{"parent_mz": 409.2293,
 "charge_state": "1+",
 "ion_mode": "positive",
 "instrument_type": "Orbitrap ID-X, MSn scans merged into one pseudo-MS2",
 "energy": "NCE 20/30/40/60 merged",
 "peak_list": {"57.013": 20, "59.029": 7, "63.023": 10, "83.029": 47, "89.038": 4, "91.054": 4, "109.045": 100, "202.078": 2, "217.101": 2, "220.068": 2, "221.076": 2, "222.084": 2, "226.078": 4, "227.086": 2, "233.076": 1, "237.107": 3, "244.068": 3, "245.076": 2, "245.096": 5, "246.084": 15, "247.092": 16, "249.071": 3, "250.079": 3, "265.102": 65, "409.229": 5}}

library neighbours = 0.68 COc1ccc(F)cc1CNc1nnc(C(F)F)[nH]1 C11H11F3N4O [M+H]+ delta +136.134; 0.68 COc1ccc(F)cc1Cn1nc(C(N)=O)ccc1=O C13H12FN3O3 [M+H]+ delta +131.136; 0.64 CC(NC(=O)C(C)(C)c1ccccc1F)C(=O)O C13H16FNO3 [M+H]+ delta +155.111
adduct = [M+H]+
candidate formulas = C25H29FN2O2 (+1.8 ppm), C17H33FN4O4S (+3.4 ppm), C28H28N2O (+4.6 ppm); 34 CHNOPSFCl formulas within 5 ppm
formula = C25H29FN2O2
precursor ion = C25H30FN2O2+
fragments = 265.102 C18H14FO+; 247.092 C18H12F+; 246.084 C18H11F+; 245.096 C18H13O+; 109.045 C7H6F+
smiles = Fc1ccc(COc2ccc3ccccc3c2CNCCCN2CCOCC2)cc1
